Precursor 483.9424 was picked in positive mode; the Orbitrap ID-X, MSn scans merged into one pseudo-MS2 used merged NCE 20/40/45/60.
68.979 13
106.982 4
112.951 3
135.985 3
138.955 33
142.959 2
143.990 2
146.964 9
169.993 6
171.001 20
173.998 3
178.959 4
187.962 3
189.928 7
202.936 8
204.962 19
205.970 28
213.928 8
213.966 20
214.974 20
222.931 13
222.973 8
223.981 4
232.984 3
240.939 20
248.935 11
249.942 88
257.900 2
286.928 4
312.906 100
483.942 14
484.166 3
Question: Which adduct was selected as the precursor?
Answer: [M+H]+
Question: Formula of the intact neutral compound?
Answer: C18H11Cl2N3O3S3
Question: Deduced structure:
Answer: CS(=O)(=O)c1ccc(NC(=O)c2cc(C#N)c(Sc3c(Cl)cncc3Cl)s2)cc1
